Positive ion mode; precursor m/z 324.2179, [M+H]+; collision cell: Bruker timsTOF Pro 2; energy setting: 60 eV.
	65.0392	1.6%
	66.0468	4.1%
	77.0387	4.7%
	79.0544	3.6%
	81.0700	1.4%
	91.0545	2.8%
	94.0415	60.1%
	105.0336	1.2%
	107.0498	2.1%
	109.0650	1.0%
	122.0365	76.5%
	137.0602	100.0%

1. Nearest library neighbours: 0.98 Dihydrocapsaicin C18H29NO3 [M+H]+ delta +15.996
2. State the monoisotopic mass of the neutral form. 323.2097
3. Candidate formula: C18H29NO4
4. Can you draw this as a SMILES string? COCC1CC(OC)CN1Cc1ccc(OC(C)C)c(OC)c1
